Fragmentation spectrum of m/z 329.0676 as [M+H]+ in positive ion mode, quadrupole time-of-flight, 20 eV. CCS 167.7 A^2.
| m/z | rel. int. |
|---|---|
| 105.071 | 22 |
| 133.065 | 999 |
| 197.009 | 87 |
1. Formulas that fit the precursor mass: C16H10F2N4S (+2.7 ppm), C9H18FN4O2PS2 (+3.2 ppm), C15H12ClF3N2O (+4.0 ppm); 91 CHNOPSFCl formulas within 10 ppm
2. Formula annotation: C15H12ClF3N2O
3. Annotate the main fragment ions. 197.009 C6H5ClF3N2+; 133.065 C9H9O+
4. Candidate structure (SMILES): OC1Cc2ccccc2C1Nc1ncc(C(F)(F)F)cc1Cl
